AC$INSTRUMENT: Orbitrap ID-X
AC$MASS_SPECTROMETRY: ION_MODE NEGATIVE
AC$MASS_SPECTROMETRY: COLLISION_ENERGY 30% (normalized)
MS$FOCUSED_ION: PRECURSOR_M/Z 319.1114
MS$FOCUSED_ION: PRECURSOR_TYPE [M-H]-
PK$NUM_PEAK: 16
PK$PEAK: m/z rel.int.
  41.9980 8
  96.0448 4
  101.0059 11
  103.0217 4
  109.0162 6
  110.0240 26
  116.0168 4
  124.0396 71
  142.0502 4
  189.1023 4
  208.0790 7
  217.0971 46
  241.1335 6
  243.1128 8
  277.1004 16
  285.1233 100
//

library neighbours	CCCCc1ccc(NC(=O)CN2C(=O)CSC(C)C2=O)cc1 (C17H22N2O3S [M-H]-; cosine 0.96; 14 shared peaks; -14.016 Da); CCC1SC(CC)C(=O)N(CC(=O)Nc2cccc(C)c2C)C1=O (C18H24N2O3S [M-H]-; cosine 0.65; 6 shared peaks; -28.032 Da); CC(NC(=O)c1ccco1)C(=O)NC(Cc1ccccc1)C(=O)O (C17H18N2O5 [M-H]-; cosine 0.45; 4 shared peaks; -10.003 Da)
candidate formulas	C14H22FO5P (-0.7 ppm), C9H23ClFN4O3P (+2.0 ppm), C16H20N2O3S (-2.5 ppm); 29 CHNOPSFCl formulas within 5 ppm
formula	C16H20N2O3S
fragments	285.1233 C16H17N2O3-, 277.1004 C14H17N2O2S-, 217.0971 C12H13N2O2-, 124.0396 C6H6NO2-, 110.0240 C5H4NO2-
diagnostic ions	41.9980 = cyanate
groups	amide; imide; thioether; benzene ring
smiles	Cc1cc(C)c(NC(=O)CN2C(=O)CSC(C)C2=O)c(C)c1
